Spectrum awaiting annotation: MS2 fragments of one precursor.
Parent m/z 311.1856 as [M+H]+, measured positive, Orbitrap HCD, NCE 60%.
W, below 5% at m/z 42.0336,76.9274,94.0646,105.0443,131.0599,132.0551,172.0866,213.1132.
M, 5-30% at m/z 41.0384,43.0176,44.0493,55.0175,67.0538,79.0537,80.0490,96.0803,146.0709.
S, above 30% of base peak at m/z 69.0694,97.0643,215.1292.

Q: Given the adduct [M+H]+, what is the neutral mass? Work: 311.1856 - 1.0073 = 310.1783 Da.
12 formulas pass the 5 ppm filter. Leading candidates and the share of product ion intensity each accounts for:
C10H26N6O3S -1.2 ppm, 71%
C8H20F2N10O -2.1 ppm, 92%
C18H22N4O -3.3 ppm, 98%
C11H27N4O4P +4.3 ppm, 71%
C18H22N4O accounts for the largest share of fragment intensity and is selected (-3.3 ppm, RDBE 10).
MS2 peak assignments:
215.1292 C12H15N4+, loss of C6H8O
97.0643 C6H9O+, loss of C12H14N4
79.0537 C6H7+, loss of C12H16N4O
69.0694 C5H9+, loss of C13H14N4O
44.0493 C2H6N+, loss of C16H17N3O
43.0176 C2H3O+, loss of C16H20N4
41.0384 C3H5+, loss of C15H18N4O
These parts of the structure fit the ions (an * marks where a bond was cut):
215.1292 *N1CC2CN(c3ccc(C#N)cn3)CC2C1
97.0643 *C(=O)C1CC1(C)C
69.0694 *C1CC1(C)C
These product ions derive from CC1(C)CC1C(=O)N1CC2CN(c3ccc(C#N)cn3)CC2C1, molecular formula C18H22N4O.
